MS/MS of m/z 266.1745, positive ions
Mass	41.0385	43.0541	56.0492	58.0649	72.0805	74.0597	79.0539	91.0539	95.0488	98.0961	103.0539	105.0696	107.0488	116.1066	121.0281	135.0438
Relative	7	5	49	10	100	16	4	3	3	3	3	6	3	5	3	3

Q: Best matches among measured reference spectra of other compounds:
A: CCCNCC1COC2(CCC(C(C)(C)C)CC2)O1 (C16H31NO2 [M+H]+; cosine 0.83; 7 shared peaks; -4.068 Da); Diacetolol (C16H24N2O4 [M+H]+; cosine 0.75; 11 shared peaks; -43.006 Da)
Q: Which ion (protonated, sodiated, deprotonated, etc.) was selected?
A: [M+H]+
Q: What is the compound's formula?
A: C15H23NO3
Q: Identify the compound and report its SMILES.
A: C(C=C)Oc1ccccc1OCC(O)CNC(C)C
Q: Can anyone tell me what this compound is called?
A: oxprenolol
Q: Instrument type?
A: Orbitrap ID-X
Q: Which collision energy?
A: NCE 60%
